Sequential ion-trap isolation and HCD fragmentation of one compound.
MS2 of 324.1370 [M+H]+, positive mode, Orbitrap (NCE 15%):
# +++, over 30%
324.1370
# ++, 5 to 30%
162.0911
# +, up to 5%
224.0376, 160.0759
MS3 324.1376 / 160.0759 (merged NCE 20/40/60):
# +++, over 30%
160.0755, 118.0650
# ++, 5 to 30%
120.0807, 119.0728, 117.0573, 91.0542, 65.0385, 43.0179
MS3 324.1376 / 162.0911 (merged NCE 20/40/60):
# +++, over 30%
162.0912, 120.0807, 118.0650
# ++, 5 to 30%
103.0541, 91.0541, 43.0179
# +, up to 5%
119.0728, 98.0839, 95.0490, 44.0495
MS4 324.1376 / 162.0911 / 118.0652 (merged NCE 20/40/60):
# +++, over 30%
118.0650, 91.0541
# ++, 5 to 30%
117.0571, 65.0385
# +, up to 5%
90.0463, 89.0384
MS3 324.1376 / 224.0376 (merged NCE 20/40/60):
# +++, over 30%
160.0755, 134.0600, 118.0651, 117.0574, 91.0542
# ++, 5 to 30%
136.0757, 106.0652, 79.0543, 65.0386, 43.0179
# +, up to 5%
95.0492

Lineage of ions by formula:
C15H22N3O3S+, minus C5H12N2O2S gives C10H10NO+
C15H22N3O3S+, minus C5H10N2O2S gives C10H12NO+, minus C2H4O gives C8H8N+
C15H22N3O3S+, minus C5H12N2 gives C10H10NO3S+
Which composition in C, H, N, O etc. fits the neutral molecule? C15H21N3O3S. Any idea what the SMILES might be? CC(=O)N1CCc2cc(S(=O)(=O)N3CCCNCC3)ccc21.
